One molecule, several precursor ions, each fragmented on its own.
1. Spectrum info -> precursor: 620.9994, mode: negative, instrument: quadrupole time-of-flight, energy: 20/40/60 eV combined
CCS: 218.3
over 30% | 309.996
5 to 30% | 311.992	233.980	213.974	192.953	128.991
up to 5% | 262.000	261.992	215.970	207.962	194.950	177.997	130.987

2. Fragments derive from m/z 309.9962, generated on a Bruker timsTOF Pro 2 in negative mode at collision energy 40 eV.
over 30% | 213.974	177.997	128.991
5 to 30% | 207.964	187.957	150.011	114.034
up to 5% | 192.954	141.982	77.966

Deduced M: 311.0033 from 620.9994 as [2M-H]-, 311.0035 from 309.9962 as [M-H]-.
- Identify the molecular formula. C10H11ClFNO5S
- Fragment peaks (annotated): from the [2M-H]- precursor, 309.996 C10H10ClFNO5S-, 233.980 C8H6ClFNO2S-, 213.974 C8H5ClNO2S-, 192.953 C6H3ClFO2S-, 128.991 C6H3ClF-
- Identify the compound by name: 2-(3-chloro-2-fluorobenzenesulfonamido)-3-methoxypropanoic acid
- Assigned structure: COCC(NS(=O)(=O)c1cccc(Cl)c1F)C(=O)O
